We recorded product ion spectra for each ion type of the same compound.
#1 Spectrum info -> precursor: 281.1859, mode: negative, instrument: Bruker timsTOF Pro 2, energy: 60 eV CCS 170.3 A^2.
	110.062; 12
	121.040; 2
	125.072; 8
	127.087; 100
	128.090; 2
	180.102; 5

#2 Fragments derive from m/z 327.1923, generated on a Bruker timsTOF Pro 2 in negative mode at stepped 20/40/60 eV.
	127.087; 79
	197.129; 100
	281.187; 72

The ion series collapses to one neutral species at 282.1932 from 281.1859 as [M-H]-, 282.1941 from 327.1923 as [M+HCOO]-.
Formula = C15H26N2O3
Fragments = from the [M-H]- precursor, 180.102 C10H14NO2-, 127.087 C6H11N2O-, 125.072 C6H9N2O-, 110.062 C6H8NO-
Smiles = CCCC(=O)N1CCCCC1C(=O)NC1CC(C)(O)C1
